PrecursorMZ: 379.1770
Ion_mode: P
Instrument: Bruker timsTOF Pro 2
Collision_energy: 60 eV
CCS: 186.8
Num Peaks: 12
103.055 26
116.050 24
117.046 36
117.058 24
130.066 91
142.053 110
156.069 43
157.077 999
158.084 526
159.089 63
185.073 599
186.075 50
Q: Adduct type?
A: [M+H]+
Q: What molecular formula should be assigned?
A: C21H22N4O3
Q: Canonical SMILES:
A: CCNC(=O)COc1ccc(NC(=O)c2ccc3nc(C)c(C)nc3c2)cc1
